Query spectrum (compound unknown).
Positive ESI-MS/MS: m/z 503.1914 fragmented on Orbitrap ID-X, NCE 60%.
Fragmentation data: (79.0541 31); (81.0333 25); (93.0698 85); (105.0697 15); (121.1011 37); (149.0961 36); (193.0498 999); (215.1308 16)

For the [M+H-H2O]+ case the neutral comes to 503.1914 + 17.0033 = 520.1947 Da.
210 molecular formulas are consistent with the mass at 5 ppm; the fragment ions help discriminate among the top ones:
C21H29N8O6P -0.2 ppm, 100%
C22H28F4N4O6 +0.4 ppm, 100%
C26H32O11 +0.4 ppm, 99%
C22H29ClN8O5 -0.5 ppm, 100%
C20H25FN10O6 +0.8 ppm, 100%
Equal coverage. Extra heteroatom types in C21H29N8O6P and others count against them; C26H32O11 stands (+0.4 ppm, RDBE 11).
Key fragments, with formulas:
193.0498 C10H9O4+, loss of C16H22O6
149.0961 C10H13O+, loss of C16H18O9
121.1011 C9H13+, loss of C17H18O10
93.0698 C7H9+, loss of C19H22O10
79.0541 C6H7+, loss of C20H24O10
Candidate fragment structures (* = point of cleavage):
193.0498 *Oc1cc(O)c2c(=O)cc(C)oc2c1
149.0961 *C(=O)C1=CCC(C(*)(C)C)CC1
121.1011 *C1=CCC(C(*)(C)C)CC1
79.0541 *C1=CCC(*)CC1
On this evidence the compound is cypellocarpin C (C26H32O11), SMILES Cc1cc(=O)c2c(O)cc(OC3OC(COC(=O)C4=CCC(C(C)(C)O)CC4)C(O)C(O)C3O)cc2o1.
Classification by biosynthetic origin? Polyketides / Chromanes / Chromones
